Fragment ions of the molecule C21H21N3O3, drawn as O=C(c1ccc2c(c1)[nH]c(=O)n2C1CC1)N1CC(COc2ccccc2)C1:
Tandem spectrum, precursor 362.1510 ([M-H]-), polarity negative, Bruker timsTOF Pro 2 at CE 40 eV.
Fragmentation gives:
172.064:28 187.038:35 200.047:70 228.078:100 240.079:44 268.109:49 334.121:31 362.151:38
